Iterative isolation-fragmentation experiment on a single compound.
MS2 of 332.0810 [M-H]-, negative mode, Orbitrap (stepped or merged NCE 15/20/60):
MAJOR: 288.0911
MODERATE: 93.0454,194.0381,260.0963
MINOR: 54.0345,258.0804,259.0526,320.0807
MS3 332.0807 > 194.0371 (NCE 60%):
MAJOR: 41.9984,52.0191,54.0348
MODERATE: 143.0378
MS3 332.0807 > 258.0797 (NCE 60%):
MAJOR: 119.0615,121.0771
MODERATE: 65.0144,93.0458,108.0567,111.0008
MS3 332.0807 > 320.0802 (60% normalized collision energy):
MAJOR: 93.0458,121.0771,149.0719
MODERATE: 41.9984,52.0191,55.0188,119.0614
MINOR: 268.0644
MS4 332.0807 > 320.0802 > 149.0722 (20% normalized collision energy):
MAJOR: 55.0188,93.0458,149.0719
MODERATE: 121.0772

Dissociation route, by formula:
C16H15ClN3O3- -(C6H6N2O2)-> C10H9ClNO-
C16H15ClN3O3- -(C2H2O3)-> C14H13ClN3-
C16H15ClN3O3- -(C)-> C15H15ClN3O3-
formula	C16H16ClN3O3
smiles	CCC(NC(=O)c1ccnc(C)n1)(C(=O)O)c1ccc(Cl)cc1
